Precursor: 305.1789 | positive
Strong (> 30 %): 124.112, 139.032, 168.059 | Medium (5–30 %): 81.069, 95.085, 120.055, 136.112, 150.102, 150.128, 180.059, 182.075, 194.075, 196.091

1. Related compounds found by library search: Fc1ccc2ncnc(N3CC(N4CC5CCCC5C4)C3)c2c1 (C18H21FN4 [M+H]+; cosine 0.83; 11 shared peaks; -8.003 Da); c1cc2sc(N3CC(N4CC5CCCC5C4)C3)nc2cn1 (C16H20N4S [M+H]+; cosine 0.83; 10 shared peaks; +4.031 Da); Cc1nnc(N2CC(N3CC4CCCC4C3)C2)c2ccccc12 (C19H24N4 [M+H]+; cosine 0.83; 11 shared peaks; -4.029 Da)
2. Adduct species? [M+H]+
3. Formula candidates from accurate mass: C15H26ClFN2O (-0.5 ppm), C16H24N4S (-1.8 ppm), C17H30Cl2 (-2.7 ppm), C18H25ClN2 (+3.3 ppm); 9 CHNOPSFCl formulas within 5 ppm
4. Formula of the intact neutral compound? C16H24N4S
5. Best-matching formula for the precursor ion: C16H25N4S+
6. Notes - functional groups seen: tertiary amine; thioether; pyrrolidine; pyrimidine
7. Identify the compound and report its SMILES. C12CCCC1CN(C1CN(c3cc(C)nc(SC)n3)C1)C2
8. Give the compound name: 4-methyl-2-(methylsulfanyl)-6-(3-{octahydrocyclopenta[c]pyrrol-2-yl}azetidin-1-yl)pyrimidine
9. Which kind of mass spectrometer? Orbitrap ID-X
10. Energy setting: 60% (normalized)
